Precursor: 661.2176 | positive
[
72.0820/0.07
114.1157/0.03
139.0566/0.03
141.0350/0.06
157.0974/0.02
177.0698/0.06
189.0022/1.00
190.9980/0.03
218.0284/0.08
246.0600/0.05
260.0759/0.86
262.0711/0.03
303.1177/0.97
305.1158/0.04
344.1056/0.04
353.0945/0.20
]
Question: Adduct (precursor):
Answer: [2M+H]+
Question: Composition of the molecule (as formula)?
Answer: C14H19FN2O4S
Question: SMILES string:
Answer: CCC1C(=O)NCCCN1S(=O)(=O)c1ccc(OC)cc1F
Question: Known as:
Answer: (3R)-3-ethyl-4-(2-fluoro-4-methoxybenzenesulfonyl)-1,4-diazepan-2-one
Question: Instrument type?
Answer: Bruker timsTOF Pro 2
Question: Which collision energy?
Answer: 60 eV
Question: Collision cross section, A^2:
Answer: 243.7
